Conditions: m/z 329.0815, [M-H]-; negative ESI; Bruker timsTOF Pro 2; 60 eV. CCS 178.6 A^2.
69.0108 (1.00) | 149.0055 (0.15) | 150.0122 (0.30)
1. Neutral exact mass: 330.0884
2. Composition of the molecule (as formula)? C16H15ClN4O2
3. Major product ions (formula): 150.0122 C8H5ClN-, 149.0055 C8H4ClN-, 69.0108 C2HN2O-
4. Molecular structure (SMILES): O=C(c1cc2cc(Cl)ccc2[nH]1)N1CCCCC1c1ncon1
